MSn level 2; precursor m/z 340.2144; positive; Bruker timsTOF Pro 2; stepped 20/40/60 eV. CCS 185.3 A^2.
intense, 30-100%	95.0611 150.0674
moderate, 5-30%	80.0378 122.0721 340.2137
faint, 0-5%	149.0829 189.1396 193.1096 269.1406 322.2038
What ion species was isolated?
[M+H]+
Monoisotopic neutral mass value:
339.2059
Formula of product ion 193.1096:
C9H13N4O+
Seeing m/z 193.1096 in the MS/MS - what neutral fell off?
C10H13N
Elemental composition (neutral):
C19H25N5O
What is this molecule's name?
5-(2-ethyl-4-phenylpiperazine-1-carbonyl)-N,N-dimethylpyrazin-2-amine
Report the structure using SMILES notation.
C1CN(c2ccccc2)CC(CC)N1C(=O)c1cnc(N(C)C)cn1
